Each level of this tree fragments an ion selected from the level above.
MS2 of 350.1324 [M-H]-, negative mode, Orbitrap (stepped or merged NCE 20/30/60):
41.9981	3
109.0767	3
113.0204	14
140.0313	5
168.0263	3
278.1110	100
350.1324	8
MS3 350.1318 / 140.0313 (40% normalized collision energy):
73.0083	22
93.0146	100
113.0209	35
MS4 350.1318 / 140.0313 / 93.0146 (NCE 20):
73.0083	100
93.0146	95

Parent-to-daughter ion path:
C17H18F2N3O3-, minus C10H14N2O3 gives C7H4F2N-, minus CH2FN gives C6H2F-
Formula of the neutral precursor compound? C17H19F2N3O3
Tentative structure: Cc1nn(C)c(C)c1C(=O)N(CCC(=O)O)Cc1ccc(F)c(F)c1
